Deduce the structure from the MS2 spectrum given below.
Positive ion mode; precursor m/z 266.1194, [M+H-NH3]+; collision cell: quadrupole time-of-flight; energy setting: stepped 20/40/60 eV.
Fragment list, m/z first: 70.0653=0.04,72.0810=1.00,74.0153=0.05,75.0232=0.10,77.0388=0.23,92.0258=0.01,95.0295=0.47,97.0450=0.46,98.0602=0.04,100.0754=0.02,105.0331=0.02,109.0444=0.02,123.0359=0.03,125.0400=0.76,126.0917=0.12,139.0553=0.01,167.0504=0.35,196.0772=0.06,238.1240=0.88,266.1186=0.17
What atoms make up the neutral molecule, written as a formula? C14H19FN2O3. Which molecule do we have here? 3-[3-(2-fluorophenoxy)propanamido]-2,2-dimethylpropanamide. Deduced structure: CC(C)(CNC(=O)CCOc1ccccc1F)C(N)=O.
